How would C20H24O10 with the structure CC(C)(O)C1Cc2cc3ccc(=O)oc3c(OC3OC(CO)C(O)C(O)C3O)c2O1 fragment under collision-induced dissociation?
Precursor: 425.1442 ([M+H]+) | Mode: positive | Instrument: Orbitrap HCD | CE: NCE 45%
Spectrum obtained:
163.0389 4 C9H7O3+
187.0398 2 C11H7O3+
191.0340 59 C10H7O4+
192.0422 3 C10H8O4+
205.0500 3 C11H9O4+
227.0704 3 C14H11O3+
245.0810 63 C14H13O4+
263.0915 100 C14H15O5+
